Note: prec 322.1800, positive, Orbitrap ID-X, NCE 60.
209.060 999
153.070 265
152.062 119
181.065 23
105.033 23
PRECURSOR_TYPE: [M+H]+
Formula: C21H23NO2
Note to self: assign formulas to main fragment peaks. 209.060 C14H9O2+, 153.070 C12H9+, 152.062 C12H8+
Mass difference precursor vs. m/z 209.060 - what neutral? C7H15N
Are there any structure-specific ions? 105.033 = benzoyl
Q: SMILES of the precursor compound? C1CC(N2C(=O)c3ccccc3C2(O)c2ccccc2)CCC1C
